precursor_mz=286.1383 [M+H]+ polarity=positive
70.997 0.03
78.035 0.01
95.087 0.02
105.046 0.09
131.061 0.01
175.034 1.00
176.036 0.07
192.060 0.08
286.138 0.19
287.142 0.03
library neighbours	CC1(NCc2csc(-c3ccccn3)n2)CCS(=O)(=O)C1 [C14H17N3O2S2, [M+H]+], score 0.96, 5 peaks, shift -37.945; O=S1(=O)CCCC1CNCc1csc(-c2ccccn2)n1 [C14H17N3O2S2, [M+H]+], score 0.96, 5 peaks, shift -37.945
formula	C16H19N3S
precursor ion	C16H20N3S+
fragments	192.060 C9H10N3S+, 175.034 C9H7N2S+
rdbe	9
smiles	c1ccc(-c2nc(CNC3CC4(CCC4)C3)cs2)nc1
instrument	Bruker timsTOF Pro 2
collision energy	20/40/60 eV combined
